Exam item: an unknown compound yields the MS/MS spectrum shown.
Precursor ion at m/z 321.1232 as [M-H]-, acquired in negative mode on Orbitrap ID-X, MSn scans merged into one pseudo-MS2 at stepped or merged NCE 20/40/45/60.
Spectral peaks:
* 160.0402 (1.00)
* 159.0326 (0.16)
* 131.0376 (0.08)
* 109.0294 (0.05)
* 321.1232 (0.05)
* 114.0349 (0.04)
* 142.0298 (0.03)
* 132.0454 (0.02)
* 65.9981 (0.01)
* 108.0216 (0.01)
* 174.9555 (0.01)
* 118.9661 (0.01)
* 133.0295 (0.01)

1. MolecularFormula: C19H18N2O3
2. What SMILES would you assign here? N#CC(=Cc1ccc(O)c(O)c1)C(=O)NCCCc1ccccc1
3. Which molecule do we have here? TYRPHOSTIN AG 555
